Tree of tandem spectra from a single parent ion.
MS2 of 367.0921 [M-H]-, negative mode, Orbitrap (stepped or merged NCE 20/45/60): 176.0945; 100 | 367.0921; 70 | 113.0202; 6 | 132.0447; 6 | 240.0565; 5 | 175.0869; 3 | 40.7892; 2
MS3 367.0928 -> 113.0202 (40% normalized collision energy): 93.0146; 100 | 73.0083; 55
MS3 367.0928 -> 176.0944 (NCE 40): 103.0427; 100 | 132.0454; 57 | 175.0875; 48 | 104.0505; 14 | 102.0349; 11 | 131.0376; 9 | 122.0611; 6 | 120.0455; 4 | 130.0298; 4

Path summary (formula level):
C17H17F2N2O3S- -(C11H14N2O3S)-> C6H3F2-
C17H17F2N2O3S- -(C7H5F2O2S)-> C10H12N2O-
Question: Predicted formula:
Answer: C17H18F2N2O3S
Question: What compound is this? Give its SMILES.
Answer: CN(C)C(=O)Cc1ccc(NS(=O)(=O)Cc2cc(F)cc(F)c2)cc1
